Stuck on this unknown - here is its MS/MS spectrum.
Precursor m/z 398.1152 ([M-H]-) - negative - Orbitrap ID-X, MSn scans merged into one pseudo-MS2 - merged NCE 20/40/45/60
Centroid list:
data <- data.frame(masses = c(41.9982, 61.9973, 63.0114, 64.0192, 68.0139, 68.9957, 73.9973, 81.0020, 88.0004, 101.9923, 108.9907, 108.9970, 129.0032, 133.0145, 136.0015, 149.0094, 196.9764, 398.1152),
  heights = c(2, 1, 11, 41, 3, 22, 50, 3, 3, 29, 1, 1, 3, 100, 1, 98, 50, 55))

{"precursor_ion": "C18H19F3N3O2S-", "formula": "C18H20F3N3O2S", "smiles": "c12cc(C)ccc1N(S(=O)(=O)c1c[nH]c(C(F)(F)F)c1)C1CCN(C)CC21"}
